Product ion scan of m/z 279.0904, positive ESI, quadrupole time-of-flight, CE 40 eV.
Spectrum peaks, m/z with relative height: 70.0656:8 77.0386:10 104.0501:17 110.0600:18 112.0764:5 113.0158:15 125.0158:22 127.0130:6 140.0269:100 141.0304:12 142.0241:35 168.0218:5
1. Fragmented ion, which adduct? [M+H]+
2. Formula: C14H15ClN2O2
3. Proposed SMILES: Cc1ccc(NC(=O)Cc2c(C)noc2C)cc1Cl
